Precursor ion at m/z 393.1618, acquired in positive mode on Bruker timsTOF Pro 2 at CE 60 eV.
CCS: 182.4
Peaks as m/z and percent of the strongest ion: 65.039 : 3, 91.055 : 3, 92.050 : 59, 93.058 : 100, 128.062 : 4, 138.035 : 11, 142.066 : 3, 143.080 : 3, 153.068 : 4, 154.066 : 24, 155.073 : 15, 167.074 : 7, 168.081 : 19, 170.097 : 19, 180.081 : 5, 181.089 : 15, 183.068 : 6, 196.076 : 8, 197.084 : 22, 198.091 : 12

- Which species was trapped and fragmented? [M+H]+
- So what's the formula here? C23H21FN2O3
- Tentative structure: CC1CN(C(=O)Cc2cccc(OCc3cccnc3)c2)c2ccc(F)cc2O1
